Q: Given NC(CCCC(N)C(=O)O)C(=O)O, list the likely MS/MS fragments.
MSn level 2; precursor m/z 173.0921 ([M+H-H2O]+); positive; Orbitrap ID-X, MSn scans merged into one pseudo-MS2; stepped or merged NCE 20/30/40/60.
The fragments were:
<MZ>55.054 56.049 82.065 84.080 123.008 128.070 173.092</MZ>
<intensity>100 24 91 16 11 96 15</intensity>
<ann>"C4H7+" "C3H6N+" "C5H8N+" "C5H10N+" "" "C6H10NO2+" "C7H13N2O3+"</ann>
